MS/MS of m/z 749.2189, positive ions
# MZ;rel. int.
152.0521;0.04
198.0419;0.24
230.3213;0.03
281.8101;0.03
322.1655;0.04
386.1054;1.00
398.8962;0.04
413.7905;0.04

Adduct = [2M+Na]+
Neutral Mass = 363.1150
Formula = C18H19ClFN3O2
Instrument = Bruker timsTOF Pro 2
Collision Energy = 60 eV
Ccs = 257.8
